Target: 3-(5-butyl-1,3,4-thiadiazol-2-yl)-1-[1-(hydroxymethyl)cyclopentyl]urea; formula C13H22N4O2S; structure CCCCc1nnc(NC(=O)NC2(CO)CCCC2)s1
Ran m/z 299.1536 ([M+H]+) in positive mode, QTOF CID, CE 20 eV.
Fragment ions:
116.107=17 <C6H14NO+>, 158.075=100 <C6H12N3S+>, 184.055=35 <C7H10N3OS+>, 299.155=10 <C13H23N4O2S+>
